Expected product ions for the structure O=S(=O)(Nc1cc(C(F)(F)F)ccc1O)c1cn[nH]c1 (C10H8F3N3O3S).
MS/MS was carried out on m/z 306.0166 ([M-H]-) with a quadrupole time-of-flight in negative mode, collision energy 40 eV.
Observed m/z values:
strong (>30%): 130.992 154.011
medium (5-30%): 67.030 134.005
weak (<5%): 106.011 129.984
Collision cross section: 155.3
